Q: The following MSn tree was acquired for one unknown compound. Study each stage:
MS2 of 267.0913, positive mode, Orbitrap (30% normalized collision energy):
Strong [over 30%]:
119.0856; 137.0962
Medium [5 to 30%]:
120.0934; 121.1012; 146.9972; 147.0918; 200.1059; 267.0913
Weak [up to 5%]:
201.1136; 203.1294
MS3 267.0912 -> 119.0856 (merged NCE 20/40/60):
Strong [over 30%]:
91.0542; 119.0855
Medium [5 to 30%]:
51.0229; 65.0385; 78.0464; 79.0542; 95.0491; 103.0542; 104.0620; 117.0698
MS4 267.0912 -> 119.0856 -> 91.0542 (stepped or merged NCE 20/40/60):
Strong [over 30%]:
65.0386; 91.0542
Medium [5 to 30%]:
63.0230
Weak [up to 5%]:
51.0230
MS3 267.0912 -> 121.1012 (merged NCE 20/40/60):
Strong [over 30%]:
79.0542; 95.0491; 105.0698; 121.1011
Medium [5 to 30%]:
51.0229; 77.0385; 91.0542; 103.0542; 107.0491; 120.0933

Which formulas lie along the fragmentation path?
C11H15N4O2S+ -(C2H4N4O2S)-> C9H11+ -(C2H4)-> C7H7+
C11H15N4O2S+ -(C2H2N4O2S)-> C9H13+
Adduct:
[M+H]+
Based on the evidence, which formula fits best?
C11H14N4O2S
Propose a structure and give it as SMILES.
Cc1cc(C)c(S(=O)(=O)Nc2ncn[nH]2)c(C)c1
